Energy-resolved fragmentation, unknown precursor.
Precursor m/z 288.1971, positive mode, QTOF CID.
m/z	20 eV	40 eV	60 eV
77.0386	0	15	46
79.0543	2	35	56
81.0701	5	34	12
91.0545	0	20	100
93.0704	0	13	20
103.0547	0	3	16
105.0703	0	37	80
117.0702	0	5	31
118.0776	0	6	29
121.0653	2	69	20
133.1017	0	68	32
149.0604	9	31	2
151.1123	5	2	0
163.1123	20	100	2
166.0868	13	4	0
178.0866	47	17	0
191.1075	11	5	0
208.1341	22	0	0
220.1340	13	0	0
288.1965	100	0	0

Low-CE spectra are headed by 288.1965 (C18H26NO2+); high-CE spectra are headed by 91.0545 (C7H7+).
Note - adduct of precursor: [M+H-H2O]+. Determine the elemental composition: C18H27NO3. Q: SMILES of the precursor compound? Cc1ccc(C(C)C)cc1OCC(=O)NCCC1(CO)CC1.
